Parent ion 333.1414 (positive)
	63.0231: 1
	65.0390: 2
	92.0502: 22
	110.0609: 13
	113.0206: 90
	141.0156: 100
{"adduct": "[M+H]+", "formula": "C18H18F2N2O2", "fragments": "141.0156 C7H3F2O+; 113.0206 C6H3F2+", "groups": "amide; benzene ring; pyridine; piperidine; aryl fluoride", "name": "2-{[1-(3,4-difluorobenzoyl)piperidin-4-yl]oxy}-6-methylpyridine", "smiles": "c1(C)cccc(OC2CCN(C(=O)c3ccc(F)c(F)c3)CC2)n1", "instrument": "Bruker timsTOF Pro 2", "collision_energy": "60 eV", "ccs": "172.9"}
